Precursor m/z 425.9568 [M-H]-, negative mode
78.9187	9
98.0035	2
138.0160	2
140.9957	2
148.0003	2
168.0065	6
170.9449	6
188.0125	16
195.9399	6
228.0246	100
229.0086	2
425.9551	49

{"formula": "C15H8BrF6NO2", "fragments": "228.0246 C8H4F6N-; 188.0125 C8H2F4N-; 78.9187 Br-", "groups": "amide; phenol; benzene ring; trifluoromethyl; aryl bromide", "smiles": "O=C(Nc1cc(C(F)(F)F)ccc1C(F)(F)F)c1cc(Br)ccc1O", "instrument": "Orbitrap ID-X, MSn scans merged into one pseudo-MS2", "collision_energy": "merged NCE 20/40/45/60"}
